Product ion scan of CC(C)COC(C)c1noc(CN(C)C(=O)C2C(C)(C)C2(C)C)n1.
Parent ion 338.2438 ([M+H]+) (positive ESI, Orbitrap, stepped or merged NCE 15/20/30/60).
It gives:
196.133	2
125.096	100	C8H13O+
97.101	10	C7H13+
83.085	3	C6H11+
69.070	7	C5H9+
57.070	20	C4H9+
55.054	25	C4H7+
